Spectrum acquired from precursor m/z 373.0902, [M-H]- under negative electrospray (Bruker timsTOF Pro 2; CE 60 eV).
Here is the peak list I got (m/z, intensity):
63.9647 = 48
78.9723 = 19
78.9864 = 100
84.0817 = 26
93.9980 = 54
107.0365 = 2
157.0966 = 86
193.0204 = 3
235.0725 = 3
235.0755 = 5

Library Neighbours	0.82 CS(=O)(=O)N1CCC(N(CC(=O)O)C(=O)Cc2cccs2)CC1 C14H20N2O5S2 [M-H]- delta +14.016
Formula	C15H22N2O5S2
Groups	carboxylic acid, amide, sulfonamide, piperidine, thiophene
Smiles	S(C)(=O)(=O)N1CCC(N(CC(=O)O)C(=O)C(C)c2cccs2)CC1
